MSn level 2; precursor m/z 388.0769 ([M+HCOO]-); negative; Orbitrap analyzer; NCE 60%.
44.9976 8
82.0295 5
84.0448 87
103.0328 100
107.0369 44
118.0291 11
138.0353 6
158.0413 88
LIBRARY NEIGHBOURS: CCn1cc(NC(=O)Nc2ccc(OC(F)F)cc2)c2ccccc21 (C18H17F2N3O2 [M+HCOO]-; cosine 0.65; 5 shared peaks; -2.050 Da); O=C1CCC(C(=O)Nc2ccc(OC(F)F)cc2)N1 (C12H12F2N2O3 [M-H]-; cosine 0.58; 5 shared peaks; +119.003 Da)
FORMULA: C14H15F2N3O3S
PRECURSOR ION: C15H16F2N3O5S-
SMILES: CN=C1SC(CC(=O)Nc2ccc(OC(F)F)cc2)C(=O)N1C
